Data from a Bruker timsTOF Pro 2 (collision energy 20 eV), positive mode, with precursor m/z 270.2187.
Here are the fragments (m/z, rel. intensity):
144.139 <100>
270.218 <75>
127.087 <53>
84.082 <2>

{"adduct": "[M+H]+", "formula": "C14H27N3O2", "groups": "alcohol; secondary amine; urea; pyrrolidine", "smiles": "C1CCNC1CNC(=O)N1CCCC(CCO)CC1"}
